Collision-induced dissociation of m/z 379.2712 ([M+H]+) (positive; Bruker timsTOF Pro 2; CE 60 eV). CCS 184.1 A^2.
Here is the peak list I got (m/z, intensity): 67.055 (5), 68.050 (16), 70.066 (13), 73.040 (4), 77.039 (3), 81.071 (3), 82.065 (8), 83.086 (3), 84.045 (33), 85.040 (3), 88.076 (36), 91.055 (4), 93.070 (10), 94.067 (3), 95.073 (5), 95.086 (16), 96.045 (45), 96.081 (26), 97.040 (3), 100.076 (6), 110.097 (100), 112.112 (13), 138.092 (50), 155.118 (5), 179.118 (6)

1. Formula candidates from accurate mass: C18H39N2O4P (-2.2 ppm), C20H34N4O3 (+2.2 ppm), C14H35N8O2P (+4.9 ppm), C13H31FN10O2 (+6.3 ppm), C17H38N4O3S (-6.7 ppm); 21 CHNOPSFCl formulas within 10 ppm
2. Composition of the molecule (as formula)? C20H34N4O3
3. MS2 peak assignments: 138.092 C8H12NO+; 110.097 C7H12N+; 96.045 C5H6NO+
4. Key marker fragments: 70.066 = pyrrolinium (proline/pyrrolidine immonium)
5. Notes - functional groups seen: lactam, tertiary amine, urea, piperidine, morpholine
6. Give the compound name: 4-ethyl-N-[1-(2-methylcyclopropyl)-5-oxopyrrolidin-3-yl]-4-(morpholin-4-yl)piperidine-1-carboxamide
7. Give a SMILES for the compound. CCC1(N2CCOCC2)CCN(C(=O)NC2CC(=O)N(C3CC3C)C2)CC1
